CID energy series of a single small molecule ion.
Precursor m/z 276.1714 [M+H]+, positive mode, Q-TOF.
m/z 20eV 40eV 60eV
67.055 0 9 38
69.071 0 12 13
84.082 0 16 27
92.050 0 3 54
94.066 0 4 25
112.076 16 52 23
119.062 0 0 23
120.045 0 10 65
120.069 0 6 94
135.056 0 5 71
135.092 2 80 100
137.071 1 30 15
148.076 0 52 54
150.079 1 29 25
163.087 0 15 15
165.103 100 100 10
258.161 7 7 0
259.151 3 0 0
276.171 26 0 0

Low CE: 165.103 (C9H13N2O+) most intense. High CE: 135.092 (C8H11N2+) most intense.
{"formula": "C15H21N3O2", "smiles": "CN1CCOc2ccc(NC(=O)C3CCC(N)C3)cc21"}
